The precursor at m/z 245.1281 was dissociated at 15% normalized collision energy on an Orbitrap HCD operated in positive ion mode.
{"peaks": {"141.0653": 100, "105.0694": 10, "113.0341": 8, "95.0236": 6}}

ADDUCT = [M+H]+
CANDIDATE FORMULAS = C14H16N2O2 (-1.5 ppm), C7H16N8S (-4.3 ppm), C7H13FN8O (+4.9 ppm); 7 CHNOPSFCl formulas within 5 ppm
FORMULA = C14H16N2O2
CLASS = Organoheterocyclic compounds > Azoles > Imidazoles
GROUPS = ester; benzene ring; imidazole
SMILES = CCOC(=O)c1cncn1C(C)c1ccccc1
NAME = Etomidate
